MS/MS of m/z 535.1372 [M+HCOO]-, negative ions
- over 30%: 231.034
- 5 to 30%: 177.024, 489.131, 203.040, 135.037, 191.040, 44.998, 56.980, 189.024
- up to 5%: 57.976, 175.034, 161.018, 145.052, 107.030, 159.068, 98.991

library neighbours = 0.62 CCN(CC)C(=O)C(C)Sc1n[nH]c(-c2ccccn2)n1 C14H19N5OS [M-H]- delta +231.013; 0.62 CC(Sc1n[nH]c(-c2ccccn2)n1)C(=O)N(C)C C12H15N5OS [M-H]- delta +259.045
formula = C25H20F2N6OS
fragments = 489.131 C25H19F2N6OS-; 203.040 C9H7N4S-; 191.040 C8H7N4S-; 177.024 C7H5N4S-; 135.037 C7H4FN2-
rdbe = 18
smiles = Cn1c(SCC(=O)N2N=C(c3ccc(F)cc3)CC2c2ccc(F)cc2)nnc1-c1ccncc1
instrument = Orbitrap ID-X
collision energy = stepped or merged NCE 15/20/60
